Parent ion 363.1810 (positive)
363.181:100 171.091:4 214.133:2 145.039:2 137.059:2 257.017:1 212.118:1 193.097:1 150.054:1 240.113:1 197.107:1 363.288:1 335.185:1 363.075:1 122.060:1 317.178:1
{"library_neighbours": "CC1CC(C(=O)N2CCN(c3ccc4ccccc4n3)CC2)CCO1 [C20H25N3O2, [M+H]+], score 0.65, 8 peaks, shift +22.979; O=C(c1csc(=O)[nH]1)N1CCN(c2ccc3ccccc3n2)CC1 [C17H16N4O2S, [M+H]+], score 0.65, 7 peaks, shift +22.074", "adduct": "[M+H]+", "candidate_formulas": "C11H28F2N6OS2 (+0.9 ppm), C21H22N4O2 (-1.5 ppm), C13H24ClFN8O (-2.3 ppm); 33 CHNOPSFCl formulas within 5 ppm", "formula": "C21H22N4O2", "precursor_ion": "C21H23N4O2+", "fragments": "171.091 C11H11N2+", "smiles": "O=C(c1onc2c1CCCC2)N1CCN(c2ccc3ccccc3n2)CC1", "instrument": "Orbitrap ID-X", "collision_energy": "NCE 20%"}
